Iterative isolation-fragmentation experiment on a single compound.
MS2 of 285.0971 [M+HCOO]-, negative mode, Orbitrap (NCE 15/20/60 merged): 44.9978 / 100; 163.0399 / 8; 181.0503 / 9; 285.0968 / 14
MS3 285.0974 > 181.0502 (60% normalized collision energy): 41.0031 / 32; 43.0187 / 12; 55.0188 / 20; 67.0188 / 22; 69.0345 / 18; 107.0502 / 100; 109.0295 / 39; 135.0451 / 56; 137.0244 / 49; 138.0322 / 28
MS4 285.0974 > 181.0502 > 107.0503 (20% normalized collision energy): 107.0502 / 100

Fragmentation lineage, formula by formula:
C13H17O7- -(C4H8O3)-> C9H9O4- -(C2H2O3)-> C7H7O-
Neutral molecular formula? C12H16O5
Top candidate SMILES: CC(C)(O)C1OC1C1=CC(=O)C2(C)OC2C1O
Library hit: Acremine I
What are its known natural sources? Acremonium byssoides
